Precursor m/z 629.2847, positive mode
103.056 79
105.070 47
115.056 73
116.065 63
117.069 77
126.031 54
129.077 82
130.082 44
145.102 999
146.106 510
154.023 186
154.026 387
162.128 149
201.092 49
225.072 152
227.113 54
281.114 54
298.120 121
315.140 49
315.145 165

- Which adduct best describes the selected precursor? [2M+H]+
- From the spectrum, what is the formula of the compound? C16H18N4O3
- Identify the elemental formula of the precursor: C32H37N8O6+
- Ring/double-bond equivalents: 10
- Resolved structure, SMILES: C1Cc2ccccc2C(CC)N1C(=O)c1[nH]c(=O)[nH]c(=O)c1N
- Which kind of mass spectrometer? Bruker timsTOF Pro 2
- Energy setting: 60 eV
- CCS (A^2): 256.9
